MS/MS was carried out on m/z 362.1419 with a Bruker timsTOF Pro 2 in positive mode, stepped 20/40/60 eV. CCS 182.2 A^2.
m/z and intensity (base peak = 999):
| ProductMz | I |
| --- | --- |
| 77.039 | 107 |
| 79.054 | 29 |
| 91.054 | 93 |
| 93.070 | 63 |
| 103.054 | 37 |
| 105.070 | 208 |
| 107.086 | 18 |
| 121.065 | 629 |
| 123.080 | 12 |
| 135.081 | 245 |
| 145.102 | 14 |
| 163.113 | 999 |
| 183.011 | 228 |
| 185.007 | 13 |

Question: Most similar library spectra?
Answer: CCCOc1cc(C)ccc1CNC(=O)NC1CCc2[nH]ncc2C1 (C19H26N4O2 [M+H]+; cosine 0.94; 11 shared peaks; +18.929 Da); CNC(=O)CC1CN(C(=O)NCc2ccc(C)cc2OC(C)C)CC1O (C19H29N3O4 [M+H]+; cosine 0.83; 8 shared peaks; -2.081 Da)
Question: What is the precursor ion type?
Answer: [M+H]+
Question: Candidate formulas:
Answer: C19H23NO4S (-0.4 ppm), C12H20FN7O3S (+3.8 ppm), C20H19N5S (-4.1 ppm), C23H15N5 (+5.2 ppm), C11H19F4N5O4 (-7.5 ppm); 79 CHNOPSFCl formulas within 10 ppm
Question: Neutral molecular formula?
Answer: C19H23NO4S
Question: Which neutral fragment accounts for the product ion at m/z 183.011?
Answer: C11H17NO
Question: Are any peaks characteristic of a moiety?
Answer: 91.054 = benzyl/tropylium, 77.039 = phenyl
Question: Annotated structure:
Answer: c1(CNC(=O)c2ccccc2S(C)(=O)=O)ccc(OCCC)cc1C
